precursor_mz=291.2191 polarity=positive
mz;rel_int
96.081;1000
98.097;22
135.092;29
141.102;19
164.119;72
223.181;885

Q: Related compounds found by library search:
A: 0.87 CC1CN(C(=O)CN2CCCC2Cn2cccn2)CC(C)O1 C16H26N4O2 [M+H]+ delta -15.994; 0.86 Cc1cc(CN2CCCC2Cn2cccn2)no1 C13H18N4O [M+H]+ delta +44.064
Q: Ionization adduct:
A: [M+H]+
Q: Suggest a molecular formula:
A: C16H26N4O
Q: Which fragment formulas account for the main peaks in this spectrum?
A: 223.181 C13H23N2O+, 164.119 C9H14N3+, 96.081 C6H10N+
Q: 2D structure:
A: O=C(CN1CCCCC1c1ncc[nH]1)NC1CCCCC1
Q: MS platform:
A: Bruker timsTOF Pro 2
Q: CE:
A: 40 eV
